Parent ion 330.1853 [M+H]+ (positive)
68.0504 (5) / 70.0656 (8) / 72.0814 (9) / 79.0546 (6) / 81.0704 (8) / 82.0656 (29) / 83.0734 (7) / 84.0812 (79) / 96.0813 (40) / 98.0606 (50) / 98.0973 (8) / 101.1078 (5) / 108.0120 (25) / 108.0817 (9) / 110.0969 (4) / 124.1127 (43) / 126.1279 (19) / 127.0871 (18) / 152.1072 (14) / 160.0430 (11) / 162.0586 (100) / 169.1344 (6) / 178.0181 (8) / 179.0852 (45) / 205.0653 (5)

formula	C15H27N3O3S
smiles	CS(=O)(=O)N1CCC(CNC(=O)N(CC2CC2)CC2CC2)C1
instrument	Bruker timsTOF Pro 2
collision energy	40 eV
ccs	176.1
